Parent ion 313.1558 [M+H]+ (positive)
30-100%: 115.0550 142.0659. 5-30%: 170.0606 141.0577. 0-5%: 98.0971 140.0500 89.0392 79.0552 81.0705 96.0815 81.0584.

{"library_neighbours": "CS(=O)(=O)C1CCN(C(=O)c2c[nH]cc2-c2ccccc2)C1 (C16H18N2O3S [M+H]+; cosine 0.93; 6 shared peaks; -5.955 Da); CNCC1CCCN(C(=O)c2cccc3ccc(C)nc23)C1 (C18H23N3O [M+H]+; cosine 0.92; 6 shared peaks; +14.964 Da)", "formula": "C18H20N2O3", "smiles": "CC1CN(C(=O)c2c[nH]cc2-c2ccccc2)CC1(C)C(=O)O", "instrument": "Bruker timsTOF Pro 2", "collision_energy": "60 eV", "ccs": "173.9"}
